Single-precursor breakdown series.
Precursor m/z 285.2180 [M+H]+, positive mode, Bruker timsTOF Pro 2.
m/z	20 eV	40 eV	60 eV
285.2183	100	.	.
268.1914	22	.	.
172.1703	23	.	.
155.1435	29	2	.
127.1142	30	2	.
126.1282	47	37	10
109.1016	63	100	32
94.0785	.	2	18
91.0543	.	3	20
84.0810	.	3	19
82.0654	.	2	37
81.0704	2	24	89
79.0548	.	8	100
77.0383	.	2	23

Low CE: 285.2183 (C15H29N2O3+) most intense. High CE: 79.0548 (C6H7+) most intense.
{"fragments": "268.1914 C15H26NO3+; 172.1703 C10H22NO+; 155.1435 C10H19O+; 127.1142 C8H15O+; 126.1282 C8H16N+; 109.1016 C8H13+; 94.0785 C7H10+; 84.0810 C5H10N+", "formula": "C15H28N2O3", "smiles": "C1(NC(=O)C2(N)CC(O)C2)CC(OCC)C1(CC)CC"}
